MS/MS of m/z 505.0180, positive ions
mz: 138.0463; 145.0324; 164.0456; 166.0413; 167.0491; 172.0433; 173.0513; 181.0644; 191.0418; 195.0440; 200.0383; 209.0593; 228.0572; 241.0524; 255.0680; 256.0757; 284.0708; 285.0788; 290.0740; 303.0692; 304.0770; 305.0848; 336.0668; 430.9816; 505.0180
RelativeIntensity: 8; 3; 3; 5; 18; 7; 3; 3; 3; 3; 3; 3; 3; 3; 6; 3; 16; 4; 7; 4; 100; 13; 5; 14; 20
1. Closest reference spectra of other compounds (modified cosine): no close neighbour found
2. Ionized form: [M+H]+
3. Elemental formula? C17H15F2IN4O4
4. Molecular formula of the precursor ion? C17H16F2IN4O4+
5. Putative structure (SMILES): Cn1c(=O)c(F)c(Nc2ccc(I)cc2F)c2c(=O)n(CC(O)CO)cnc21
6. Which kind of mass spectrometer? Orbitrap ID-X, MSn scans merged into one pseudo-MS2
7. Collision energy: NCE 20/40/60 merged
